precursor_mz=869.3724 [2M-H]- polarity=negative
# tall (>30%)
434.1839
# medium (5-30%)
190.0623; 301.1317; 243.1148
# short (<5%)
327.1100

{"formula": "C23H25N5O4", "groups": "ester; amide; methoxy; urea; benzene ring; pyrazole", "smiles": "COC(=O)c1n[nH]c2ccc(NC(=O)C3(NC(=O)NCc4ccccc4)CCCC3)cc12", "instrument": "Bruker timsTOF Pro 2", "collision_energy": "stepped 20/40/60 eV", "ccs": "283.5"}
